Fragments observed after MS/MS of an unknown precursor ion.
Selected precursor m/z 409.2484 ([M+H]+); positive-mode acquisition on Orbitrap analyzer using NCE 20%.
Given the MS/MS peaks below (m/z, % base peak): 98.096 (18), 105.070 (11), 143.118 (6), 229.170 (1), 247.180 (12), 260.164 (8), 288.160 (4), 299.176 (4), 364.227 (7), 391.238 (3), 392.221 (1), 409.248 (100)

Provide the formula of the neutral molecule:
C25H32N2O3
SMILES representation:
COc1ccc(CCC(=O)N2CCCC(C)(C(=O)NCc3ccccc3C)C2)cc1
Give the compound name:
1-[3-(4-METHOXYPHENYL)PROPANOYL]-3-METHYL-N-[(2-METHYLPHENYL)METHYL]PIPERIDINE-3-CARBOXAMIDE
